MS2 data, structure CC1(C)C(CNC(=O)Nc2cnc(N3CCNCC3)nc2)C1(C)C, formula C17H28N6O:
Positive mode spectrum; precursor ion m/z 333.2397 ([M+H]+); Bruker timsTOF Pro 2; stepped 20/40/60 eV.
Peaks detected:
+++ (above 30% of base peak):
163.062 [C7H7N4O+],206.105 [C9H12N5O+],333.241 [C17H29N6O+]
++ (5-30%):
136.051 [C6H6N3O+]
+ (below 5%):
108.056 [C5H6N3+],121.040,128.144 [C8H18N+],137.047 [C5H5N4O+],189.078 [C9H9N4O+]
CCS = 192.2
